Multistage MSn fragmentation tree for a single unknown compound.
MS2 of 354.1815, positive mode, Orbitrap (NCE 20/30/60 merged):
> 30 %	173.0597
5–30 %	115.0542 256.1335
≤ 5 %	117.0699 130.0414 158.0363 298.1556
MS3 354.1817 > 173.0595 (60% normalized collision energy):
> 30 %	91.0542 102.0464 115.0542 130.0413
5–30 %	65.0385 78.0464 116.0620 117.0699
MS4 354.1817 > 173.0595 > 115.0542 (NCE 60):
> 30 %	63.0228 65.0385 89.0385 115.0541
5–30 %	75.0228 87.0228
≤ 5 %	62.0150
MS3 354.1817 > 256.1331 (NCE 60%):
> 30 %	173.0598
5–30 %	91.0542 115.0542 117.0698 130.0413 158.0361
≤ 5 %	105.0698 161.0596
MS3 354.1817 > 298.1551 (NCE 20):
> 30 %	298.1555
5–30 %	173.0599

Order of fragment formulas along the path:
C20H24N3O3+ -(C9H15N3O)-> C11H9O2+ -(C2H2O2)-> C9H7+
C20H24N3O3+ -(C4H6N2O)-> C16H18NO2+
C20H24N3O3+ -(C3H4O)-> C17H20N3O2+
ADDUCT	[M+H]+
FORMULA	C20H23N3O3
SMILES	CCc1ccc2occ(C(=O)N3CCCCC3c3noc(CC)n3)c2c1
